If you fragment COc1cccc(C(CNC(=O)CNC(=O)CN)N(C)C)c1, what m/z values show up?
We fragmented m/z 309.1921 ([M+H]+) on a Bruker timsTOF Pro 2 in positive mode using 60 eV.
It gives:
mz	int	annotation
91.0541	636	C7H7+
108.0567	313	C5H6N3+
118.0416	406
118.0653	891	C8H8N+
121.0651	700	C8H9O+
133.0650	534	C9H9O+
135.0680	437
150.0915	999	C9H12NO+
CCS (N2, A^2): 171.5
